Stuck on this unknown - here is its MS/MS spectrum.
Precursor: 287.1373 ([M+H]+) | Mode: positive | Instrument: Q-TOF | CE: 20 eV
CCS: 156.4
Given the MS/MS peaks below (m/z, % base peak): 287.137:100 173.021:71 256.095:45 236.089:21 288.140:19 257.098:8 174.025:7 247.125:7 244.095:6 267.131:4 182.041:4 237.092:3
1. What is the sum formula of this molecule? C14H17F3N2O
2. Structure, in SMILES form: CNC1CCN(C(=O)c2ccccc2C(F)(F)F)CC1
